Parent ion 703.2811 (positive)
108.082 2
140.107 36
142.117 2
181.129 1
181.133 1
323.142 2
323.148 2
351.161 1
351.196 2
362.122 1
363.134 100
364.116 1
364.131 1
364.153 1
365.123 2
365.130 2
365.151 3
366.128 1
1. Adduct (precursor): [2M+Na]+
2. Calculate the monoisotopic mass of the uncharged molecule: 340.1457
3. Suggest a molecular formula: C16H24N2O4S
4. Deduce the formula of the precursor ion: C32H48N4NaO8S2+
5. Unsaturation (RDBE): 6
6. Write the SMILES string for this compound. CN(C)S(=O)(=O)c1ccc(OCCN2CC3C(CO)C3C2)cc1
7. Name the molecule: 4-{2-[(1R,5S,6R)-6-(hydroxymethyl)-3-azabicyclo[3.1.0]hexan-3-yl]ethoxy}-N,N-dimethylbenzene-1-sulfonamide
8. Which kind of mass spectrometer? Bruker timsTOF Pro 2
9. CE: 60 eV
10. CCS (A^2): 255.7
